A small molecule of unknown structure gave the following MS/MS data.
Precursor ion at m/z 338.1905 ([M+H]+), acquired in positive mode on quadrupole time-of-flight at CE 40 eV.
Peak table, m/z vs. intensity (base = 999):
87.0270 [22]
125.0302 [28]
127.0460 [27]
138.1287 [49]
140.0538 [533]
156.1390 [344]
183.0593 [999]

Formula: C17H27N3O2S
Smiles: N(CCc1ncc(CC)s1)C(=O)N1CCC(C2CCCO2)CC1
